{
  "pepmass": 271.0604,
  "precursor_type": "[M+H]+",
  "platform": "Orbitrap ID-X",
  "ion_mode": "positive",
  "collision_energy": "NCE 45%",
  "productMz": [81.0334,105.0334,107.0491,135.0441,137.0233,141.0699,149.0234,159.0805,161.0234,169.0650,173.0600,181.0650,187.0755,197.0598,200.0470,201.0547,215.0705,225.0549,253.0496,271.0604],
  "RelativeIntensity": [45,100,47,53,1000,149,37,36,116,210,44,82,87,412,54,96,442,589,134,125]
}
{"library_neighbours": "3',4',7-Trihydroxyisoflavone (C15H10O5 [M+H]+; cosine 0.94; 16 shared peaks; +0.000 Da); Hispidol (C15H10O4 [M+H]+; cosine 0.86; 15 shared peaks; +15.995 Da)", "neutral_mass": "270.0528", "formula": "C15H10O5", "neutral_losses": "H2O (water) to 253.0496", "np_class": "Shikimates and Phenylpropanoids > Flavonoids", "name": "7,3',4'-Trihydroxyflavone", "smiles": "O=c1cc(-c2ccc(O)c(O)c2)oc2cc(O)ccc12", "reported_from": "Vicia faba, Trigonella foenum-graecum, Sophora mollis, Baptisia simplicifolia and 23 more"}
